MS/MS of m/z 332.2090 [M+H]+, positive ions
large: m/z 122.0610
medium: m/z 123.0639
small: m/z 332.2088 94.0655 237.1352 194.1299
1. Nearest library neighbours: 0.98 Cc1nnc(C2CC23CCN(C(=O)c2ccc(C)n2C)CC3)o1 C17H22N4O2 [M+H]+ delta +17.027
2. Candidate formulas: C17H25N5O2 (+2.7 ppm), C16H30ClN3O2 (-2.8 ppm), C14H29ClF3N3 (+4.6 ppm), C14H29N5O2S (-7.5 ppm); 16 CHNOPSFCl formulas within 10 ppm
3. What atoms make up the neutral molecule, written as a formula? C17H25N5O2
4. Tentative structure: Cc1c(C(=O)NC2CCCCC2Cc2n[nH]c(=O)n2C)ccn1C
5. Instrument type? Bruker timsTOF Pro 2
6. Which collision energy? 20/40/60 eV combined
7. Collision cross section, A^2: 184.1
